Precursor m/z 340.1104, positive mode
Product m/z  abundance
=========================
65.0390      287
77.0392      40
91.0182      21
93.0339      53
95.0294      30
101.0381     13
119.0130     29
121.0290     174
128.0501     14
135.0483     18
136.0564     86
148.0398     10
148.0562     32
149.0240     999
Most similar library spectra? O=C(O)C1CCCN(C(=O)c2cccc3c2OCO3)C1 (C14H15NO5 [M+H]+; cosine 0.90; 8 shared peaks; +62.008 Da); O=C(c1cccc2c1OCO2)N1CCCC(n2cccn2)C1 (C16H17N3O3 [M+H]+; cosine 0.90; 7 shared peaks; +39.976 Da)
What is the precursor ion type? [M+H]+
Formulas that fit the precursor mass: C7H17ClF3N7O3 (-0.7 ppm), C11H20ClFN5O2P (+1.2 ppm), C16H19FNO4P (-1.3 ppm), C18H14FN3O3 (+3.6 ppm); 74 CHNOPSFCl formulas within 10 ppm
Elemental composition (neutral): C18H14FN3O3
Product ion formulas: 149.0240 C8H5O3+, 93.0339 C6H5O+, 65.0390 C5H5+
Which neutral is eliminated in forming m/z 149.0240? C10H10FN3
Assigned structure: Cc1c(NC(=O)c2cccc3c2OCO3)cnn1-c1ccccc1F
Instrument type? Bruker timsTOF Pro 2
Collision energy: 60 eV
CCS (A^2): 179.8
